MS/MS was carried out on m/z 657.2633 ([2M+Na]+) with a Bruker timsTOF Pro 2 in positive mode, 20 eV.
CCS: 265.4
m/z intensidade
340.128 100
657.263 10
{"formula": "C16H19N3O4", "rdbe": "9"}
